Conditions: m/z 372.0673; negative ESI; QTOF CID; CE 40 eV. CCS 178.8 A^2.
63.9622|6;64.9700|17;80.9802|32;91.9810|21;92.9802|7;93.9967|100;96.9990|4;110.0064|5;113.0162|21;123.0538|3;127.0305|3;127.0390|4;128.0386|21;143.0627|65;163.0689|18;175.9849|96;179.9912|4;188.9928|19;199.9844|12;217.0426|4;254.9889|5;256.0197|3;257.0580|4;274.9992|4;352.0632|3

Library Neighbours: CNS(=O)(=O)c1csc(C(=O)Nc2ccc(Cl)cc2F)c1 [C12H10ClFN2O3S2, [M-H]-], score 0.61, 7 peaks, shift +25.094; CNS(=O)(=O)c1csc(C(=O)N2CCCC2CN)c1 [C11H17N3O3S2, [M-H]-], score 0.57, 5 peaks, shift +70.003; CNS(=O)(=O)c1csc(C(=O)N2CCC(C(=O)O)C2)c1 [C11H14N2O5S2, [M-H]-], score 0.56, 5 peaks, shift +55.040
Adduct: [M-H]-
Neutral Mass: 373.0742
Formula: C12H18F3N3O3S2
Fragments: 199.9844 C7H6NO2S2-; 175.9849 C5H6NO2S2-; 163.0689 C6H9F2N2O-; 143.0627 C6H8FN2O-; 93.9967 CH4NO2S-; 91.9810 CH2NO2S-; 80.9802 C4HS-; 64.9700 HO2S-
Smiles: C(NC(=O)C(C)N(C)CC(F)(F)F)c1ccc(S(=O)(=O)NC)s1
